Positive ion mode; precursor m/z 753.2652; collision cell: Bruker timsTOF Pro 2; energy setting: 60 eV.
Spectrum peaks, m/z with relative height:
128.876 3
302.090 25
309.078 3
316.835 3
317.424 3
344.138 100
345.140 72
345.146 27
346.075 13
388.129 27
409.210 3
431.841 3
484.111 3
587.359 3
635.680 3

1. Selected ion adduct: [2M+Na]+
2. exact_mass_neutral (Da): 365.1376
3. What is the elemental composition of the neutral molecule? C20H19N3O4
4. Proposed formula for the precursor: C40H38N6NaO8+
5. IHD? 13
6. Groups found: carboxylic acid, ester, methoxy, benzene ring, pyridine, pyrazole
7. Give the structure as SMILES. COC(=O)c1ccc(C=Cc2cc(C(=O)O)c3cnn(C(C)C)c3n2)cc1
8. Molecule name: 6-{2-[4-(methoxycarbonyl)phenyl]ethenyl}-1-(propan-2-yl)-1H-pyrazolo[3,4-b]pyridine-4-carboxylic acid
